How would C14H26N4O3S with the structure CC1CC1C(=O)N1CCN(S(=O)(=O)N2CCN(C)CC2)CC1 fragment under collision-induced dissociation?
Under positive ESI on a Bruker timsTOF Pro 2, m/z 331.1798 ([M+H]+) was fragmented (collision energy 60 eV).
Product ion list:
    70.0662  12
    72.0822  7
    82.0536  5
    83.0502  19
    84.0693  9
    97.0769  83
    99.0927  100
    163.0542  28
CCS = 169.9
